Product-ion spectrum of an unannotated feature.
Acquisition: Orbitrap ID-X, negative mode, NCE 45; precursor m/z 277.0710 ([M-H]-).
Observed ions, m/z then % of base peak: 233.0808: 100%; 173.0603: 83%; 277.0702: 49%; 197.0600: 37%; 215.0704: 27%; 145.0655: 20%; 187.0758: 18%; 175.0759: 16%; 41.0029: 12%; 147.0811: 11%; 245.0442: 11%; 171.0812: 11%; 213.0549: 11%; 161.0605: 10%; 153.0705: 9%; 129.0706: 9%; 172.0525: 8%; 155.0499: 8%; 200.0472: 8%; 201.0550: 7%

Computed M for [M-H]-: 277.0710 + 1.0073 = 278.0783
With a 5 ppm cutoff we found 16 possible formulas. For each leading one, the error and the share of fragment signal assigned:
C9H15ClN4O4 +0.3 ppm, 84%
C8H15N4O5P +1.0 ppm, 82%
C14H14O6 -2.7 ppm, 100%
C6H16ClFN4O5 -3.8 ppm, 77%
m/z 129.0706 is explained by C14H14O6 as C10H9-; no subformula of C9H15ClN4O4 matches it.
C14H14O6 was retained as the molecular formula: -2.7 ppm, RDBE 8, best fragment agreement.
Fragments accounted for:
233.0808 C13H13O4-, loss of carbon dioxide (CO2)
215.0704 C13H11O3-, loss of CH2O3
197.0600 C13H9O2-, loss of CH4O4
187.0758 C12H11O2-, loss of C2H2O4
175.0759 C11H11O2-, loss of C3H2O4
173.0603 C11H9O2-, loss of C3H4O4
147.0811 C10H11O-, loss of C4H2O5
145.0655 C10H9O-, loss of C4H4O5
41.0029 C2HO-, loss of C12H12O5
Q: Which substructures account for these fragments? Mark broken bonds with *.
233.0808 *c1c(O)cc(O)cc1C1=CC(O)C(O)CC1(*)C
Likely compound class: Benzoic acids and derivatives
Formula C14H14O6 - structure C1(O)C=C2c3cc(O)cc(O)c3C(=O)OC2(C)CC1O.
